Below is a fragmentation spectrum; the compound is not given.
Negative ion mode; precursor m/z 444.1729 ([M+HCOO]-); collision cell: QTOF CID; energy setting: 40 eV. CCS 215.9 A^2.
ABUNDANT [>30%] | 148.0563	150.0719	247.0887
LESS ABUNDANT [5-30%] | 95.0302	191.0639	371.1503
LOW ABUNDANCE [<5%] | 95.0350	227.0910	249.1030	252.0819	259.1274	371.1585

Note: [M+HCOO]- assumed; M = 444.1729 - 44.9982 = 399.1747 Da.
Tolerance 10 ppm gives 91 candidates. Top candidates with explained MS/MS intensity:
C25H22FN3O 0.0 ppm, 99%
C22H23F2N3O2 -2.8 ppm, 99%
C18H19F2N9 +3.9 ppm, 99%
The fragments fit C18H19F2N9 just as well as C22H23F2N3O2, but the true formula is C22H23F2N3O2 (-2.8 ppm, RDBE 12).
Reading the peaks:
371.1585 C21H21F2N2O2-, loss of C2H3NO2
247.0887 C13H12FN2O2-, loss of C10H12FNO2
150.0719 C9H9FN-, loss of C14H15FN2O4
148.0563 C9H7FN-, loss of C14H17FN2O4
95.0302 C6H4F-, loss of C17H20FN3O4
Putative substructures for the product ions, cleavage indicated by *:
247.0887 *C(=O)NC1CCN(C(=O)c2ccccc2F)CC1
150.0719 *NC1CC1c1cccc(F)c1
148.0563 *NC1CC1c1cccc(F)c1
The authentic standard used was 1-[1-(2-fluorobenzoyl)piperidin-4-yl]-3-[2-(3-fluorophenyl)cyclopropyl]urea, C22H23F2N3O2, SMILES O=C(NC1CCN(C(=O)c2ccccc2F)CC1)NC1CC1c1cccc(F)c1.
